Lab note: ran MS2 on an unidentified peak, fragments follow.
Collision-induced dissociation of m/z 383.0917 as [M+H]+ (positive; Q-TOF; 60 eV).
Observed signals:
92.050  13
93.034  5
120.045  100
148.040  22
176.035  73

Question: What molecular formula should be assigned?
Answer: C19H15ClN4O3
Question: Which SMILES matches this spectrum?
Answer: Cc1cc(NC(=O)c2cccc3c2oc(=O)n3C)n(-c2ccc(Cl)cc2)n1
Question: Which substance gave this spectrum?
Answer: N-[1-(4-chlorophenyl)-3-methyl-1H-pyrazol-5-yl]-3-methyl-2-oxo-2,3-dihydro-1,3-benzoxazole-7-carboxamide
